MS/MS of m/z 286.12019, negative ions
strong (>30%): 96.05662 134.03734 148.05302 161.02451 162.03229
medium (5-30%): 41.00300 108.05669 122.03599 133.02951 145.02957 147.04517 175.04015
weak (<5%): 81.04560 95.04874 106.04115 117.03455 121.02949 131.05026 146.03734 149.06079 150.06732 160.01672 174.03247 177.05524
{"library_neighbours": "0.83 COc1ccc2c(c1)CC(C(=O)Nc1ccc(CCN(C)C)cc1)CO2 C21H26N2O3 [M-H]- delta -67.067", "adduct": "[M-H]-", "formula": "C15H17N3O3", "fragments": "148.05302 C9H8O2-; 134.03734 C8H6O2-; 96.05662 C4H6N3-", "smiles": "COc1ccc2c(c1)CC(C(=O)Nc1cc(C)[nH]n1)CO2", "instrument": "Orbitrap ID-X", "collision_energy": "NCE 60"}
